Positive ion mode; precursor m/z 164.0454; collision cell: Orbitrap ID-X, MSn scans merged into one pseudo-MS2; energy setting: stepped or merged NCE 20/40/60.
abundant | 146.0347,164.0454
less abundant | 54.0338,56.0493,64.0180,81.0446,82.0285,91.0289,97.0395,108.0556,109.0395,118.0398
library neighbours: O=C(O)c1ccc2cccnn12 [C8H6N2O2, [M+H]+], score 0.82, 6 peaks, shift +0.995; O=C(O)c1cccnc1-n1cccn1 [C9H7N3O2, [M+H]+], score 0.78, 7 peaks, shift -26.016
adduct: [M+H]+
candidate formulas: C7H5N3O2 (-0.3 ppm)
formula: C7H5N3O2
fragments: 146.0347 C7H4N3O+; 118.0398 C6H4N3+
smiles: O=C(O)c1cnn2cccnc12
name: Pyrazolo[1,5-a]pyrimidine-3-carboxylic acid
